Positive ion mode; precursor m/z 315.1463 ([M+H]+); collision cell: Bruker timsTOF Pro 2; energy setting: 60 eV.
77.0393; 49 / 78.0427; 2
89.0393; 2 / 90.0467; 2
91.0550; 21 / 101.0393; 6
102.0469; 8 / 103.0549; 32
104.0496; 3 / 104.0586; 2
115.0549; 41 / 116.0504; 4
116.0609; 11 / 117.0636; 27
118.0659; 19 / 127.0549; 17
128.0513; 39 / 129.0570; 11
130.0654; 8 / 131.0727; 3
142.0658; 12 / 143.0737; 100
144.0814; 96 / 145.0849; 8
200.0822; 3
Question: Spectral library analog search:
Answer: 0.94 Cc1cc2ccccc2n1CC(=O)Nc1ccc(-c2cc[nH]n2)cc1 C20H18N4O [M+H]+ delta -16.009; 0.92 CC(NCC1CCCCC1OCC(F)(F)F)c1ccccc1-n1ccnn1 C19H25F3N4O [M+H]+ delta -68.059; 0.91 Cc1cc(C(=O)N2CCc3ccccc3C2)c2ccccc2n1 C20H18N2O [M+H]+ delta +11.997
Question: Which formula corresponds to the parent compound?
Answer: C16H18N4O3
Question: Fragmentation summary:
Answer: 77.0393 C6H5+
Question: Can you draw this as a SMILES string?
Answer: Cc1c(CC(=O)N(CC(=O)O)C2CC2)nnn1-c1ccccc1
